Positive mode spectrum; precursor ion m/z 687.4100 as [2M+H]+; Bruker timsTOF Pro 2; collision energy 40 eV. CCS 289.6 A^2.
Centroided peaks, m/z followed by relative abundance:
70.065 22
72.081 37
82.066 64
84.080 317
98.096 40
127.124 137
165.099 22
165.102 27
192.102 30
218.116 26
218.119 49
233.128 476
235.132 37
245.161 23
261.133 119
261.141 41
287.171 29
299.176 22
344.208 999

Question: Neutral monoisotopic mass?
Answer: 343.2008
Question: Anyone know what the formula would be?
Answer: C18H25N5O2
Question: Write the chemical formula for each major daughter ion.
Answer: 344.208 C18H26N5O2+; 84.080 C5H10N+; 82.066 C5H8N+
Question: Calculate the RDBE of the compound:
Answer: 9
Question: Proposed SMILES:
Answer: CCOc1ccc(NC(=O)c2nnn(C3CCNCC3)c2C)cc1C
